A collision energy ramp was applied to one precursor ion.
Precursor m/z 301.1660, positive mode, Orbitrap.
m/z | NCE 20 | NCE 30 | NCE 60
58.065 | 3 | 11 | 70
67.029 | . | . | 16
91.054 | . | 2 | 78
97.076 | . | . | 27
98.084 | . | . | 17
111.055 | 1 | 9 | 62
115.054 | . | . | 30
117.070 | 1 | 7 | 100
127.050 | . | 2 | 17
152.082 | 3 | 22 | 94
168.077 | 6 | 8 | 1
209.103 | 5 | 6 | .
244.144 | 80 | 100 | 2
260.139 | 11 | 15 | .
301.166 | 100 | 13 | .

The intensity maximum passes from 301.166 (C16H21N4O2+) at low energy to 117.070 (C9H9+) at high energy.
{"adduct": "[M+H]+", "fragments": "260.139 C14H18N3O2+; 244.144 C14H18N3O+; 152.082 C7H10N3O+; 117.070 C9H9+; 115.054 C9H7+; 111.055 C5H7N2O+; 98.084 C5H10N2+; 97.076 C5H9N2+", "formula": "C16H20N4O2", "smiles": "Cc1nonc1C(=O)N1CCN(C)C(Cc2ccccc2)C1"}
